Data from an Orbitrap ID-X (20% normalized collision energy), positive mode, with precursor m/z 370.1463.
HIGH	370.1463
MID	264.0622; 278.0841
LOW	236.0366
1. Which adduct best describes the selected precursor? [M+H]+
2. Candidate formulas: C21H23NO3S (-2.3 ppm), C12H25FN5O3PS (-2.6 ppm), C12H22F2N5O4P (+3.5 ppm), C11H19ClF3N9 (-3.7 ppm), C10H20FN7O7 (-4.9 ppm); 44 CHNOPSFCl formulas within 5 ppm
3. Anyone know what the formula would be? C21H23NO3S
4. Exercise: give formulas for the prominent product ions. 278.0841 C14H16NO3S+
5. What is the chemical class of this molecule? Phenylpropanoids and polyketides > Stilbenes
6. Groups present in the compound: lactam, sulfone, benzene ring
7. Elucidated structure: CCCN1CC(c2ccc(S(C)(=O)=O)cc2)=C(c2ccc(C)cc2)C1=O
8. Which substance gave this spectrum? Imrecoxib
